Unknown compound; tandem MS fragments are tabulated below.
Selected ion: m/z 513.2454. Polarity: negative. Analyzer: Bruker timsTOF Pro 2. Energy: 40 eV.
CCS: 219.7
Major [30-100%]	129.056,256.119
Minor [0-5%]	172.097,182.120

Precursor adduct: [2M-H]-
Assign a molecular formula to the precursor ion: C24H37N2O10-
Any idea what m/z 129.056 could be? C6H9O3-
Predicted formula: C12H19NO5
DBE: 4
Any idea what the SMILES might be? C(=O)(C1CC1OCC)N1CCOC(CC(=O)O)C1
